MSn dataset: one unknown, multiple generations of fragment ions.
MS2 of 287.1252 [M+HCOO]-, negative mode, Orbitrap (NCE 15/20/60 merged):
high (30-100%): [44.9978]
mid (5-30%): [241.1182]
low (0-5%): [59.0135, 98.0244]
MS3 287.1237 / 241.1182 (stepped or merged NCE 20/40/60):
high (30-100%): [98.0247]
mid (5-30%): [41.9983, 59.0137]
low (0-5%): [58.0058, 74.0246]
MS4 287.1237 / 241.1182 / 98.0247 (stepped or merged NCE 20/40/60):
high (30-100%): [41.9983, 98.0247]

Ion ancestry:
C12H19N2O6-, minus CH2O2 gives C11H17N2O4-, minus C7H13NO2 gives C4H4NO2-
Formula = C11H18N2O4
Smiles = CC(=O)N(O)CCCCCN1C(=O)CCC1=O
Name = UNII-73HDP58ZFK
